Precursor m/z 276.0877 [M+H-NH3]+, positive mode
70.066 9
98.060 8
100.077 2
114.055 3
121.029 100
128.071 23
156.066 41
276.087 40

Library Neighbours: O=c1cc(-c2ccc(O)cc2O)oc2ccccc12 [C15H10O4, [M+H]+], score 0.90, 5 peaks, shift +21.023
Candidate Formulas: C9H17ClF4N4 (-2.8 ppm), C12H21FN2OS2 (-3.3 ppm), C14H16N2O5 (+3.6 ppm), C7H19ClF2N6S (+7.3 ppm); 38 CHNOPSFCl formulas within 10 ppm
Formula: C14H16N2O5
Rdbe: 8
Smiles: NC(=O)c1ccc(OCC(=O)N2CCCC2C(=O)O)cc1
Instrument: Bruker timsTOF Pro 2
Collision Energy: 20 eV
